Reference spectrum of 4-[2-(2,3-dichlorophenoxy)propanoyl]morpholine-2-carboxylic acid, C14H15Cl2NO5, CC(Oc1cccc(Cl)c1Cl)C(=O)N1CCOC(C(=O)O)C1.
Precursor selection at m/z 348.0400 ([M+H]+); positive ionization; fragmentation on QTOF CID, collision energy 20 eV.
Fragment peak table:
HIGH [over 30%] | 348.041 [C14H16Cl2NO5+],188.988 [C8H7Cl2O+],140.072 [C7H10NO2+]
MID [5 to 30%] | 302.035 [C13H14Cl2NO3+],187.084 [C8H13NO4+],186.077 [C8H12NO4+],158.082 [C7H12NO3+],142.085,132.067 [C5H10NO3+],131.058 [C5H9NO3+],112.076 [C6H10NO+],86.061 [C4H8NO+]
LOW [up to 5%] | 132.082,130.051 [C5H8NO3+]
